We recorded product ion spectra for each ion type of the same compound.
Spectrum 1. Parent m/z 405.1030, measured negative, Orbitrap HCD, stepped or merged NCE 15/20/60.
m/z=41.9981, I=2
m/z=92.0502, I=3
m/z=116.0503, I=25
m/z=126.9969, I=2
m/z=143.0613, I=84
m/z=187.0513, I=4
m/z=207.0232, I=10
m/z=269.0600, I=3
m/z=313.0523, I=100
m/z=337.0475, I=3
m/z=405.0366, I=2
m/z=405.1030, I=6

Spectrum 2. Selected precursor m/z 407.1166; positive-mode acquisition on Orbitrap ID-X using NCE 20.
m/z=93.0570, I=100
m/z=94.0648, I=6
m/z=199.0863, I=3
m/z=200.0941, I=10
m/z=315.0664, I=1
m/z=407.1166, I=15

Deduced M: 406.1103 from 405.1030 as [M-H]-, 406.1093 from 407.1166 as [M+H]+.
formula: C21H18N4O3S
fragments: from the [M+H]+ precursor, 94.0648 C6H8N+, 93.0570 C6H7N+
smiles: O=S(=O)(Nc1ccc(OCc2ccncc2)cc1)c1cnn(-c2ccccc2)c1
